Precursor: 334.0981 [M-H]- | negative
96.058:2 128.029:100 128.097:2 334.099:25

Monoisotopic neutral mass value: 335.1052. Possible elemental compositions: C14H17N5O3S (+0.5 ppm), C15H10FN9 (+3.2 ppm), C14H17F4N3S (-7.6 ppm), C17H19FNO3P (-9.8 ppm); 70 CHNOPSFCl formulas within 10 ppm. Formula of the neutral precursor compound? C14H17N5O3S. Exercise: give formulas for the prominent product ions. 128.029 C4H6N3S-. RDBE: 9. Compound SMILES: CCn1cnnc1SCCC(=O)Nc1cccc([N+](=O)[O-])c1C. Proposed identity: 3-[(4-ethyl-4H-1,2,4-triazol-3-yl)sulfanyl]-N-(2-methyl-3-nitrophenyl)propanamide. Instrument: Bruker timsTOF Pro 2. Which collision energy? 20 eV. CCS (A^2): 180.0.
